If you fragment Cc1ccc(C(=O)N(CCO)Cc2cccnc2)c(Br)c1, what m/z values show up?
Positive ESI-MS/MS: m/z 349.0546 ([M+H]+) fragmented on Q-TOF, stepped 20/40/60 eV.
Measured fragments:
pico m/z 90.047, int. 31 | pico m/z 92.050, int. 23 | pico m/z 94.065, int. 21 | pico m/z 168.965, int. 31 | pico m/z 196.960, int. 100 | pico m/z 349.056, int. 90
